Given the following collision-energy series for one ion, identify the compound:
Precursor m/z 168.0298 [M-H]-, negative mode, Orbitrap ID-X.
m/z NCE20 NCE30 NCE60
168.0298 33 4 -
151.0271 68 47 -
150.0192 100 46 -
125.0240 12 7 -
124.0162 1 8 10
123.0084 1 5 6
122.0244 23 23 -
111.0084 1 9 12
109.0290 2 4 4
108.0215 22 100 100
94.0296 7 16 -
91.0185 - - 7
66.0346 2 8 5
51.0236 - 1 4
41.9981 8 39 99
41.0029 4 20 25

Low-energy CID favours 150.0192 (C7H4NO3-), whereas high-energy CID favours 108.0215 (C6H4O2-).
Fragment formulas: 151.0271 C7H5NO3-, 150.0192 C7H4NO3-, 122.0244 C6H4NO2-, 108.0215 C6H4O2-, 41.9981 CNO-. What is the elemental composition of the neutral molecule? C7H7NO4. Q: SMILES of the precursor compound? O=C(NO)c1ccc(O)c(O)c1. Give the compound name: Didox.
